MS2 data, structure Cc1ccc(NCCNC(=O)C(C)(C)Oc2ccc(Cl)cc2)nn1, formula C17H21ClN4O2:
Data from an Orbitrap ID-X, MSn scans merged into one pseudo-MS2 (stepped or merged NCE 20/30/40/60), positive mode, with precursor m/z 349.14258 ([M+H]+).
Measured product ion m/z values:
203.12905/100 "C11H15N4+"
136.08675/76 "C7H10N3+"
110.07112/54 "C5H8N3+"
112.07551/42 "C6H10NO+"
349.14251/23 "C17H22ClN4O2+"
222.14754/18
221.13969/18 "C11H17N4O+"
41.03857/16 "C3H5+"
69.03334/16 "C4H5O+"
134.07108/13 "C7H8N3+"
66.03371/10 "C4H4N+"
98.05983/8 "C5H8NO+"
68.04934/8 "C4H6N+"
93.04460/6 "C5H5N2+"
94.06500/6 "C6H8N+"
42.03382/5 "C2H4N+"
